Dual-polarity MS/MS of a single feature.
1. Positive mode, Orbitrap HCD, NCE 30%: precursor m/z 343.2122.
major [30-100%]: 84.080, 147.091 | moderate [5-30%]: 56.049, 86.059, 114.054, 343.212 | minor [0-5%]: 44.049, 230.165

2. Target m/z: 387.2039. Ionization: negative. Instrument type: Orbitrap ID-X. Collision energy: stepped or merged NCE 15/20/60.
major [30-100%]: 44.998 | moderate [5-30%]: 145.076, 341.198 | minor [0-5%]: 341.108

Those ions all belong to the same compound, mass 342.2049 from 343.2122 as [M+H]+, 342.2057 from 387.2039 as [M+HCOO]-.
Predicted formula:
C19H26N4O2
Annotate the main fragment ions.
from the [M+H]+ precursor, 147.091 C9H11N2+; 114.054 C5H8NO2+; 86.059 C4H8NO+; 84.080 C5H10N+; 56.049 C3H6N+
Structure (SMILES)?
CCc1nc2ccccc2n1C1CCN(C(=O)C(C)NC(C)=O)CC1
